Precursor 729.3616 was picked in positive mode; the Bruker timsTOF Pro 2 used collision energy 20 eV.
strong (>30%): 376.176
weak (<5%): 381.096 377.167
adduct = [2M+Na]+
formula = C19H23N5O2
precursor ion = C38H46N10NaO4+
fragments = 376.176 C19H23N5NaO2+
